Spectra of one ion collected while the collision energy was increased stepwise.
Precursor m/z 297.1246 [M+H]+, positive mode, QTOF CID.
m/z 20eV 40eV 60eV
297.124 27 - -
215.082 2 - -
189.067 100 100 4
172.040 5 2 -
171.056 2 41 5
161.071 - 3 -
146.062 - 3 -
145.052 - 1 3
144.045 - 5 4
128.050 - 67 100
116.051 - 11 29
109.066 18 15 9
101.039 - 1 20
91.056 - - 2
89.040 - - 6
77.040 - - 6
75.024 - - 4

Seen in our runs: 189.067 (C10H9N2O2+) tops the low-energy scan, 128.050 (C9H6N+) tops the high-energy scan.
{"fragments": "189.067 C10H9N2O2+; 171.056 C10H7N2O+; 128.050 C9H6N+; 116.051 C8H6N+; 109.066 C7H9O+", "formula": "C17H16N2O3", "smiles": "Cc1ccc(C(C)NC(=O)c2cc(O)nc3ccccc23)o1", "name": "2-hydroxy-N-[1-(5-methylfuran-2-yl)ethyl]quinoline-4-carboxamide"}
